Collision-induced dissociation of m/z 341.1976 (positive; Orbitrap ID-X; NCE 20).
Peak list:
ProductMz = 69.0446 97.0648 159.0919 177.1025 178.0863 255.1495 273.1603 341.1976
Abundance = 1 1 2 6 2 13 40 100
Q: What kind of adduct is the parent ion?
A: [M+H]+
Q: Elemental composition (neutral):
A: C19H24N4O2
Q: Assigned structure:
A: O=C(NC1CC(Cn2ccnc2)CC1O)c1cc2c(cn1)CCCC2
